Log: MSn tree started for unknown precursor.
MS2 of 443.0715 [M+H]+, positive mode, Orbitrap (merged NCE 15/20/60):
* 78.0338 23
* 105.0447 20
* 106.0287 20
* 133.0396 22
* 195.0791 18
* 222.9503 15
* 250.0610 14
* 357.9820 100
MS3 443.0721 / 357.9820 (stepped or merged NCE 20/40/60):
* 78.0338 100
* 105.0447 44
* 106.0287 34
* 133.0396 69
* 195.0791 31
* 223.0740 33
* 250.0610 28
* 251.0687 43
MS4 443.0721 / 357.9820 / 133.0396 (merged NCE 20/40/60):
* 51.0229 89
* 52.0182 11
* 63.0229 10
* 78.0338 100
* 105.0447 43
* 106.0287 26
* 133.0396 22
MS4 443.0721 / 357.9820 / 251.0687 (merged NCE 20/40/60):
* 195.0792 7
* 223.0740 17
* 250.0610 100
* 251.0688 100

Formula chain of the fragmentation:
C20H20BrN4O3+, minus C5H11N gives C15H9BrN3O3+, minus C8H4BrNO2 gives C7H5N2O+
C20H20BrN4O3+, minus C5H11N gives C15H9BrN3O3+, minus CBrO gives C14H9N3O2+
Predicted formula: C20H19BrN4O3. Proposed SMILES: O=C(Cn1cc(-c2nc(-c3cccc(Br)c3)no2)ccc1=O)NC1CCCC1.
